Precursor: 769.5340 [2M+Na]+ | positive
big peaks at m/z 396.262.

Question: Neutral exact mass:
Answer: 373.2729
Question: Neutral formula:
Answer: C22H35N3O2
Question: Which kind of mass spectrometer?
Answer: Bruker timsTOF Pro 2
Question: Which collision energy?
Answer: 20 eV
Question: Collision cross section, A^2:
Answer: 284.0
